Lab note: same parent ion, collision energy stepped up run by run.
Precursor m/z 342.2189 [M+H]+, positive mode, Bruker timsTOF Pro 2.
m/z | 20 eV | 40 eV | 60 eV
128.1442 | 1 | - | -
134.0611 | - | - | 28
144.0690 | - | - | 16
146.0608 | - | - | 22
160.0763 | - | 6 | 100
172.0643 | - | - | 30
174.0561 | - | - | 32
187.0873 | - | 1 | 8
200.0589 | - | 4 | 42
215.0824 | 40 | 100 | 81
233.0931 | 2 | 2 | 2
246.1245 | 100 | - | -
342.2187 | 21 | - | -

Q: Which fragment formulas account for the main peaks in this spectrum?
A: 246.1245 C13H16N3O2+; 215.0824 C12H11N2O2+; 200.0589 C11H8N2O2+; 172.0643 C10H8N2O+; 144.0690 C9H8N2+
Q: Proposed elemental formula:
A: C20H27N3O2
Q: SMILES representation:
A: COc1cccc(-c2nc(C(=O)N(C)C3CCCCCC3)c(C)[nH]2)c1
